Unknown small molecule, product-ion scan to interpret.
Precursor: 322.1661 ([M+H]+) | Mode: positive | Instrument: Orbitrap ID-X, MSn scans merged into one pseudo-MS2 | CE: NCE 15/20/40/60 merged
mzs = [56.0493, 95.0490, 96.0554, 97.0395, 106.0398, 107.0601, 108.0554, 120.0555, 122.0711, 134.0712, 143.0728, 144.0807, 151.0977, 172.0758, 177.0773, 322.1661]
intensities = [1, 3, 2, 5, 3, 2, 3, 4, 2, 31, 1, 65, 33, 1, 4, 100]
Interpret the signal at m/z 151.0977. C7H11N4+
To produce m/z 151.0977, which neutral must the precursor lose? C11H9NO
Neutral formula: C18H19N5O
Note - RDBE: 12
What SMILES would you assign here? Cn1cc(CC(=O)N2CC(Nc3ncccn3)C2)c2ccccc21
